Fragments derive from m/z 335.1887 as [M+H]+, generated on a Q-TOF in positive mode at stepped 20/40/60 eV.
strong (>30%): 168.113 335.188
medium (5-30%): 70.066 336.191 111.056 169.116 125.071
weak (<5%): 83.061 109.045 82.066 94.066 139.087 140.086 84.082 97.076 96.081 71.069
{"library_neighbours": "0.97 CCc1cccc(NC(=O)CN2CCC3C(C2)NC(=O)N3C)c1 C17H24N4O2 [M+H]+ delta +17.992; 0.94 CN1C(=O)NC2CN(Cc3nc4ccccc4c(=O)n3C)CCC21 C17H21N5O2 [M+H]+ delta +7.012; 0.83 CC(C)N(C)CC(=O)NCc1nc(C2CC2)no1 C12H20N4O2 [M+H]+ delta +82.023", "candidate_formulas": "C17H23FN4O2 (+2.8 ppm), C11H25F3N4O4 (-4.1 ppm), C14H27ClF4N2 (+4.6 ppm), C12H24ClFN8 (+5.3 ppm), C22H23FN2 (-9.3 ppm); 30 CHNOPSFCl formulas within 10 ppm", "formula": "C17H23FN4O2", "smiles": "C(=O)(CN1CCC2C(C1)NC(=O)N2C)N(C)Cc1ccccc1F"}
